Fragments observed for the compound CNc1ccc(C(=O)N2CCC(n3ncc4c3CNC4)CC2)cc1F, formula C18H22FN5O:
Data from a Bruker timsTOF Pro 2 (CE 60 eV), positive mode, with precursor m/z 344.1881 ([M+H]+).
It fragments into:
77.0390 [42] C6H5+
78.0340 [2] C5H4N+
83.0297 [8]
95.0300 [7] C6H4F+
96.0377 [7] C6H5F+
97.0455 [43] C6H6F+
104.0502 [15]
124.0566 [72] C7H7FN+
152.0515 [100] C8H7FNO+
CCS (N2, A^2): 179.9
